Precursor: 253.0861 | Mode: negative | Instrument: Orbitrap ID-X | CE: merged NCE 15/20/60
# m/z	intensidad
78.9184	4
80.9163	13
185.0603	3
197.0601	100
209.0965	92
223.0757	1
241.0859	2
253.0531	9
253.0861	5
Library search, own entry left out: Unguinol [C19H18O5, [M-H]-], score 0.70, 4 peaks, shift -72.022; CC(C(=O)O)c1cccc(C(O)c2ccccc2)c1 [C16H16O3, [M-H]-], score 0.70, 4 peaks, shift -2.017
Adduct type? [M-H]-
Which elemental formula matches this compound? C16H14O3
Which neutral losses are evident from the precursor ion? CO2 (carbon dioxide) to 209.0965
Name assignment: Dexketoprofen
SMILES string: C(=O)(O)C(C)c1cccc(C(=O)c2ccccc2)c1
